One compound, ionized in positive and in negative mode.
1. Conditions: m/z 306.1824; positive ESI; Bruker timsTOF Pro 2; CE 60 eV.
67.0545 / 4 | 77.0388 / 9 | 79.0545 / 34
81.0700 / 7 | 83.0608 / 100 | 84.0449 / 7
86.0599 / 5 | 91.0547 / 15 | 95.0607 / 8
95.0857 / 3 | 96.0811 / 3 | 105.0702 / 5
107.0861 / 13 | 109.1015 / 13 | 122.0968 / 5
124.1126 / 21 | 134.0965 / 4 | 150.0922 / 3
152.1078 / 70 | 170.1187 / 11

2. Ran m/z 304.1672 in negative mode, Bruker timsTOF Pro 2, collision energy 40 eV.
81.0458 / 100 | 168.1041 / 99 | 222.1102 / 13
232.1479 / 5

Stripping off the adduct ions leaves 305.1751 from 306.1824 as [M+H]+, 305.1745 from 304.1672 as [M-H]-.
{"formula": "C16H23N3O3", "fragments": "from the [M-H]- precursor, 168.1041 C9H14NO2-, 81.0458 C4H5N2-", "smiles": "Cc1cnn(CCC(=O)N2CCC(C(=O)O)C3CCCC32)c1"}
